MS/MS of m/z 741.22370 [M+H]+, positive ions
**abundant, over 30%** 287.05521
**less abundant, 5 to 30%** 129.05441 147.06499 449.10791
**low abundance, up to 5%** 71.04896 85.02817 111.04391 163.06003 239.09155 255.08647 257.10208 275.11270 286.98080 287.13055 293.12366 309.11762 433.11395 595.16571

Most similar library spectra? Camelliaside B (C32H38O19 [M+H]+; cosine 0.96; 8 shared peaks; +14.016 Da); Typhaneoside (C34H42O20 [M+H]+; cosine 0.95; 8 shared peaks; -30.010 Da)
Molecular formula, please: C33H40O19
Loss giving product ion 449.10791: C12H20O8
SMILES: c1(O)ccc(-c2oc3cc(O)cc(O)c3c(=O)c2OC2OC(COC3OC(C)C(O)C(O)C3O)C(O)C(O)C2OC2OC(C)C(O)C(O)C2O)cc1
Q: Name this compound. Clitorin
Has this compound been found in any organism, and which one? Lysimachia nummularia, Lysimachia fortunei and 12 more
Instrument: Orbitrap ID-X
Which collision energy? NCE 15
